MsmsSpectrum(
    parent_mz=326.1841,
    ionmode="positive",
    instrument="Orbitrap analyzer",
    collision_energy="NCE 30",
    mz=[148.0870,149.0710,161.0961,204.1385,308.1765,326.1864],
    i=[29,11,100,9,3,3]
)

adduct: [M+Na]+
formula: C17H25N3O2
fragments: 149.0710 C8H9N2O+; 148.0870 C8H10N3+
